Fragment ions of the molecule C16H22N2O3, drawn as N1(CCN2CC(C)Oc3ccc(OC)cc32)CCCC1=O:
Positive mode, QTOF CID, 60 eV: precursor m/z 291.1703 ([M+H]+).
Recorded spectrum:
69.0340	412	C4H5O+
82.0657	62	C5H8N+
84.0813	308	C5H10N+
94.0654	23	C6H8N+
95.0494	32	C6H7O+
107.0377	22	C6H5NO+
112.0761	999	C6H10NO+
123.0451	66	C7H7O2+
135.0319	167	C7H5NO2+
138.0550	33	C7H8NO2+
146.0605	22	C9H8NO+
149.0477	50	C8H7NO2+
150.0553	514	C8H8NO2+
164.0706	40	C9H10NO2+
Ion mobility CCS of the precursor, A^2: 167.3
